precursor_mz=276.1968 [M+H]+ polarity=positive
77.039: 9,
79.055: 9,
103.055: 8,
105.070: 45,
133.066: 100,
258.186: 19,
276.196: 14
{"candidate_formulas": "C10H25N7S (+1.1 ppm), C17H25NO2 (+3.6 ppm), C10H22FN7O (+9.2 ppm); 7 CHNOPSFCl formulas within 10 ppm", "formula": "C17H25NO2", "diagnostic_ions": "77.039 = phenyl", "smiles": "CCCC1(O)CCN(C(=O)c2c(C)cccc2C)CC1", "instrument": "Bruker timsTOF Pro 2", "collision_energy": "20/40/60 eV combined"}
